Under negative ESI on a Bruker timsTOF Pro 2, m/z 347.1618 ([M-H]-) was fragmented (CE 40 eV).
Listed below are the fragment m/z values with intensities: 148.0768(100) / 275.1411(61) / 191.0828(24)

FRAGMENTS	275.1411 C15H19N2O3-; 191.0828 C10H11N2O2-; 148.0768 C9H10NO-
FORMULA	C18H24N2O5
RDBE	8
GROUPS	carboxylic acid; amide; benzene ring
SMILES	C(=O)(O)CCN(CC1CCCO1)C(=O)c1ccc(CNC(C)=O)cc1
